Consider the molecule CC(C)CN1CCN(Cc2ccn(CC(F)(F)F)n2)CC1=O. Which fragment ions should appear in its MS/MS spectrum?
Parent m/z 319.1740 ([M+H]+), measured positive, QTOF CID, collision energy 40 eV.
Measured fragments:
short (0-5%): 85.0772	110.0217	114.1284	128.1313	170.0566	177.0638	192.0753
medium (5-30%): 100.1128	206.0906	220.1066
tall (30-100%): 163.0485
